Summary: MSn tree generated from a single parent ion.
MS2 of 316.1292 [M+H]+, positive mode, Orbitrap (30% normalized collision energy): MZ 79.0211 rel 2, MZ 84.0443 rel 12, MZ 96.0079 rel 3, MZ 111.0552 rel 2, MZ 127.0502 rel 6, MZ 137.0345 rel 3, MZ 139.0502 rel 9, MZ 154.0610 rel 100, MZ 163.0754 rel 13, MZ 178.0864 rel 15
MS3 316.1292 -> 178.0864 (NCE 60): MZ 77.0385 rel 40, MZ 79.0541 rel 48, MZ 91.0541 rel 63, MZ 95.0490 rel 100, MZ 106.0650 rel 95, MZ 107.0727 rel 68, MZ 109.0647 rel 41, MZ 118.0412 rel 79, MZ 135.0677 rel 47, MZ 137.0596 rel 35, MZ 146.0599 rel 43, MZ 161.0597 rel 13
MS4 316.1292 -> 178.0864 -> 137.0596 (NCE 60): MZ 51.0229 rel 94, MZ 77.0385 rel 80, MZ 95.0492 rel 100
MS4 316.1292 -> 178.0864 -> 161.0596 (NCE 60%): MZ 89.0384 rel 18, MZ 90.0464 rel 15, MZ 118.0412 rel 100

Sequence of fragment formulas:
C16H18N3O4+ -(C6H6N2O2)-> C10H12NO2+ -(C2H3N)-> C8H9O2+
C16H18N3O4+ -(C6H6N2O2)-> C10H12NO2+ -(H3N)-> C10H9O2+
1. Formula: C16H17N3O4
2. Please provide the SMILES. C1COc2ccc(OC)cc2C1NC(=O)c1cnc(OC)nc1
